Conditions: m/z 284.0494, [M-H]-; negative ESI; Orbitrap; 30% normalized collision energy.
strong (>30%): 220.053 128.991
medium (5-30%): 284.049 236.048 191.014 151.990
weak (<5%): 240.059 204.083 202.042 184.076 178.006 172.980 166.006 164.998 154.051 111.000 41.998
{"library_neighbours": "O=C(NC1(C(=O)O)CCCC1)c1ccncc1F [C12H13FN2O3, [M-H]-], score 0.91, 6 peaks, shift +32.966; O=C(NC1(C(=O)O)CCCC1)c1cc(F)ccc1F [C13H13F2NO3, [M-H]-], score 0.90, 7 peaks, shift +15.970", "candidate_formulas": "C11H15ClF3NS (+0.3 ppm), C13H13ClFNO3 (-0.4 ppm), C14H11N3O2S (-1.8 ppm), C16H12ClNO2 (+3.6 ppm); 20 CHNOPSFCl formulas within 5 ppm", "formula": "C13H13ClFNO3", "fragments": "236.048 C12H11ClNO2-, 220.053 C12H11ClNO-, 178.006 C9H5ClNO-, 151.990 C7H3ClNO-, 128.991 C6H3ClF-", "rdbe": "7", "smiles": "O=C(O)C1(NC(=O)c2cc(Cl)ccc2F)CCCC1"}
